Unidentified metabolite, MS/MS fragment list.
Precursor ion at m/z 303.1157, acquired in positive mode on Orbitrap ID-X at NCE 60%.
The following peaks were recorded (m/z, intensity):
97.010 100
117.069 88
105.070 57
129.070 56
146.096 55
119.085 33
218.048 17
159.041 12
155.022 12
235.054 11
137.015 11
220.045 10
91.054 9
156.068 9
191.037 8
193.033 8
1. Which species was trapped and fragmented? [M+H]+
2. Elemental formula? C16H18N2O2S
3. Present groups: urea; benzene ring; thiophene
4. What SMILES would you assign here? O=C(NCc1cccs1)NCC1Cc2ccccc2CO1
5. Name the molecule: 1-(isochroman-3-ylmethyl)-3-(thiophen-2-ylmethyl)urea
